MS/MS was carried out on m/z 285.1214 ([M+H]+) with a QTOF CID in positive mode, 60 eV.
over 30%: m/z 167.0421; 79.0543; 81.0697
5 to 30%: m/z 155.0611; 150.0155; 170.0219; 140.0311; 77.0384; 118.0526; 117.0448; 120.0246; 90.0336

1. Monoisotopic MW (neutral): 284.1136
2. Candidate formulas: C9H21FN4OS2 (+0.1 ppm), C14H15F3N2O (+1.7 ppm), C11H25ClN2S2 (-2.3 ppm), C16H16N2O3 (-6.9 ppm); 31 CHNOPSFCl formulas within 10 ppm
3. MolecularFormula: C14H15F3N2O
4. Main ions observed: 170.0219 C8H3F3N+, 167.0421 C8H5F2N2+, 150.0155 C8H2F2N+, 140.0311 C7H4F2N+, 118.0526 C7H6N2+, 81.0697 C6H9+, 79.0543 C6H7+, 77.0384 C6H5+
5. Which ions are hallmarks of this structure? 77.0384 = phenyl
6. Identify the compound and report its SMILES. C1C(O)CCCC1Nc1ccc(C#N)c(C(F)(F)F)c1
7. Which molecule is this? 4-[(3-hydroxycyclohexyl)amino]-2-(trifluoromethyl)benzonitrile
